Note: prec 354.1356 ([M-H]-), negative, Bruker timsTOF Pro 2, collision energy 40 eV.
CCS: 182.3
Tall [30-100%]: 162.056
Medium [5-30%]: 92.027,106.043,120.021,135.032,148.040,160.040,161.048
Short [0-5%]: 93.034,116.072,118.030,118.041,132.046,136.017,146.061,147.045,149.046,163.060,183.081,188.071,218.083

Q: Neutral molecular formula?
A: C20H21NO5
Q: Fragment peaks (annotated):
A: 162.056 C9H8NO2-; 148.040 C8H6NO2-; 106.043 C7H6O-
Q: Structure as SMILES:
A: O=C(O)CC1COCCN1C(=O)c1ccc(OCc2ccccc2)cc1
